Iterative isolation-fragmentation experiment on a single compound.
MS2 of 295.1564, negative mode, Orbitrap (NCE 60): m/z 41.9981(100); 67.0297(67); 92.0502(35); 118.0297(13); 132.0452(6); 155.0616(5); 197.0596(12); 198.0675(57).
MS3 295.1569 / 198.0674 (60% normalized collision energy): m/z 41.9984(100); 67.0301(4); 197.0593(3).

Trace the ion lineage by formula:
C17H19N4O-, minus C6H11N gives C11H8N3O-
adduct	[M-H]-
formula	C17H20N4O
smiles	O=C(Nc1cccc(Cn2ccnc2)c1)N1C2CCC1CC2
